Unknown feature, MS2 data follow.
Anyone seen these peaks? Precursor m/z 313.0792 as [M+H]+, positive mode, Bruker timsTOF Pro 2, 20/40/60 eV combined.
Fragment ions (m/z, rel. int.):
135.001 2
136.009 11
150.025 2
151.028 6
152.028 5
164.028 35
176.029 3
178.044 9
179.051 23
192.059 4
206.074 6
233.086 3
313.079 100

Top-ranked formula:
C12H16N4O2S2
Can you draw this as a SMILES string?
CS(=O)(=O)N1CCCN(c2ncnc3sccc23)CC1
